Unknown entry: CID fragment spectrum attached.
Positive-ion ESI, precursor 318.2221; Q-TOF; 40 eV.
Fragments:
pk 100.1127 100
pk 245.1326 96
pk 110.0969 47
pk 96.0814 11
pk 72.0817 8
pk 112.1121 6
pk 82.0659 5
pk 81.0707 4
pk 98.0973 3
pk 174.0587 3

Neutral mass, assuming [M+H]+: 318.2221 - 1.0073 = 317.2148 Da.
11 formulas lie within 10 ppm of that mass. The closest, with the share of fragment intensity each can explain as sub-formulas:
C23H27N +1.5 ppm, 99%
C13H25F2N7 +2.8 ppm, 100%
C15H31N3O2S +3.5 ppm, 100%
Fragment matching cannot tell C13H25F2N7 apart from C15H31N3O2S; the correct formula is C15H31N3O2S (+3.5 ppm, RDBE 2).
The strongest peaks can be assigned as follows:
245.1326 C11H21N2O2S+, loss of diethylamine (C4H11N)
110.0969 C7H12N+, loss of C8H20N2O2S
100.1127 C6H14N+, loss of C9H18N2O2S
96.0814 C6H10N+, loss of C9H22N2O2S
72.0817 C4H10N+, loss of C11H22N2O2S
Bond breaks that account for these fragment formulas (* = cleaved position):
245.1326 *CCN1CCC(S(=O)(=O)N2CCCC2)CC1
110.0969 *CCN1CCC(*)CC1
100.1127 *CCN(CC)CC
96.0814 *CN1CCC(*)CC1
Final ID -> CCN(CC)CCN1CCC(S(=O)(=O)N2CCCC2)CC1 | C15H31N3O2S
